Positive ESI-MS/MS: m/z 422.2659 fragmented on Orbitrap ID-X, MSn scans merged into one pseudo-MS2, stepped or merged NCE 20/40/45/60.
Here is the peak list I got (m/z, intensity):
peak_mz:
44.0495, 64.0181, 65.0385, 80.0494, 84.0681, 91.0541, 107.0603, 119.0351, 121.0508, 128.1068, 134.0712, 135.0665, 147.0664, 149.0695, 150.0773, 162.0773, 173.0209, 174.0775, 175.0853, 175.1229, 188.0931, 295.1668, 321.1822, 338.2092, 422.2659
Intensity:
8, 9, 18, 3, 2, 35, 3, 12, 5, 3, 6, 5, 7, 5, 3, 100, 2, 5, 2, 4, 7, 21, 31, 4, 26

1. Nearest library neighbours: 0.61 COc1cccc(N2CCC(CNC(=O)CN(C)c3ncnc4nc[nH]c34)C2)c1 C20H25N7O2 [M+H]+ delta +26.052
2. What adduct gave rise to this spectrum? [M+H]+
3. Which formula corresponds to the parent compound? C23H31N7O
4. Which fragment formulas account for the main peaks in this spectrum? 321.1822 C18H21N6+; 295.1668 C16H19N6+; 162.0773 C7H8N5+; 91.0541 C7H7+; 65.0385 C5H5+
5. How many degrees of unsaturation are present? 12
6. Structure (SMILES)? CC(C)CC(=O)NCCn1ncc2c(N3CCN(Cc4ccccc4)CC3)ncnc21
